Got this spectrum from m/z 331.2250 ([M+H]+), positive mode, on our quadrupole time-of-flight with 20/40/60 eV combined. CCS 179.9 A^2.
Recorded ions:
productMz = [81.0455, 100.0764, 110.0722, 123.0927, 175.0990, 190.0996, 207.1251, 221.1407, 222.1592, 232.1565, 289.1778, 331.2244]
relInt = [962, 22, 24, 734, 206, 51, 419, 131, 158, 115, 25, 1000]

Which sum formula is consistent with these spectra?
C17H26N6O
Connectivity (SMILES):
COC1CC(c2nc(C3CC3)n[nH]2)N(Cc2ccnn2C(C)C)C1
